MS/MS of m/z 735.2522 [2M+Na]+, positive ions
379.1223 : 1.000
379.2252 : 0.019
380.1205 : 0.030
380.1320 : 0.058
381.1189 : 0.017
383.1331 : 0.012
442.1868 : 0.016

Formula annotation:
C18H20N4O2S
Instrument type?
Bruker timsTOF Pro 2
Which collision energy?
stepped 20/40/60 eV
CCS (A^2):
257.3
